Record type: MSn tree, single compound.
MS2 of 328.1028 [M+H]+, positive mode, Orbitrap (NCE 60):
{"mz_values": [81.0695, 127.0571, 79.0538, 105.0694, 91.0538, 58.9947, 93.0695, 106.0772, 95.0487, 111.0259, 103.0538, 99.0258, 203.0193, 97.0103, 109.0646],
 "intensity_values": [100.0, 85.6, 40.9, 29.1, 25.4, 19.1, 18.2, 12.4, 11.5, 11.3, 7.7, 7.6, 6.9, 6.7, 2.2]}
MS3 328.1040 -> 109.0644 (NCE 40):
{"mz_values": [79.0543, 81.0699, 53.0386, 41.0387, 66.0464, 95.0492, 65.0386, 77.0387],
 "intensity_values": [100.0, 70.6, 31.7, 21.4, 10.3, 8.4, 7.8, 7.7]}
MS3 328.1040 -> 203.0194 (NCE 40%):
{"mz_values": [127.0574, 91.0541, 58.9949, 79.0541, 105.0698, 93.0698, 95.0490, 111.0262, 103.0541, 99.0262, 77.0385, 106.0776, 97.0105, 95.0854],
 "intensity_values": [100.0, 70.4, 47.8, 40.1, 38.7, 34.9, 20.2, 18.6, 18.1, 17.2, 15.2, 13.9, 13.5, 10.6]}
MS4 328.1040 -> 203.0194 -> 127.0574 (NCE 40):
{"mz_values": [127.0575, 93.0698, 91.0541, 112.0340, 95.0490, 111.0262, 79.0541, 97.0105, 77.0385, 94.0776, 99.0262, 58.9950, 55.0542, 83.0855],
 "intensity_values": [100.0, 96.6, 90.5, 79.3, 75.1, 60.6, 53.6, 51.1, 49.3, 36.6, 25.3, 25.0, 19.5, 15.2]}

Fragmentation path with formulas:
C15H22NO3S2+ -(C8H13NO2S2)-> C7H9O+
C15H22NO3S2+ -(C7H11NO)-> C8H11O2S2+ -(CO2S)-> C7H11S+
Q: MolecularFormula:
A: C15H21NO3S2
Q: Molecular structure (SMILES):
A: CC(C)(C)c1ccc(S(=O)(=O)NC(=O)C2CC=CCC2)s1
